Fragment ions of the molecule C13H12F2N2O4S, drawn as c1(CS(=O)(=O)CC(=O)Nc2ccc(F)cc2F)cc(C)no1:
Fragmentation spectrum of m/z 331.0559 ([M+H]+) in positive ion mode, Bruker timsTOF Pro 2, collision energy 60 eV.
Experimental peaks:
**strong (over 30%)** 96.045
**medium (5 to 30%)** 82.029 [C4H4NO+], 110.040 [C6H5FN+], 122.042, 127.035, 128.031 [C6H4F2N+], 129.039, 130.046 [C6H6F2N+]
